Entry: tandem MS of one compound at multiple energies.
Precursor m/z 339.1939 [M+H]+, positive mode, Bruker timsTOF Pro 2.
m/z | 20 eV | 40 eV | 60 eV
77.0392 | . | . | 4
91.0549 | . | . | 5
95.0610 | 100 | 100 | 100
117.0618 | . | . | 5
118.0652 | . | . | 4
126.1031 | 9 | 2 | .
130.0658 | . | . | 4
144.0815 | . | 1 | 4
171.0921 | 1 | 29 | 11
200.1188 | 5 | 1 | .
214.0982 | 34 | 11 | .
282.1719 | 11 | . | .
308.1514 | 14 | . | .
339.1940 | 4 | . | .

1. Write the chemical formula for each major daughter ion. 308.1514 C17H18N5O+, 214.0982 C12H12N3O+, 171.0921 C11H11N2+, 95.0610 C5H7N2+
2. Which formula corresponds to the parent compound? C18H22N6O
3. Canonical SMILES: CN(Cc1cnn(C)c1)C(=O)NCCc1ccn(-c2ccccc2)n1
